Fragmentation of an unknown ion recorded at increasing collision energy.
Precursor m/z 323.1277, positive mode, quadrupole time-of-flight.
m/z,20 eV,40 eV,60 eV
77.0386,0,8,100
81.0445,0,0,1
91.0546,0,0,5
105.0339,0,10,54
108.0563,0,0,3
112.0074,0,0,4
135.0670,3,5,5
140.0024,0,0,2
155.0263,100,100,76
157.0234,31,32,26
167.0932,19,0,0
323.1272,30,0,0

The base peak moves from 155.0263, C8H8ClO+, at the lowest energy to 77.0386, C6H5+, at the highest.
Adduct: [M+H]+
Fragments: 167.0932 C7H11N4O+; 155.0263 C8H8ClO+; 105.0339 C7H5O+; 77.0386 C6H5+
Formula: C15H19ClN4O2
Smiles: COc1ccc(CN2CC(OC)CC2c2ncn[nH]2)cc1Cl
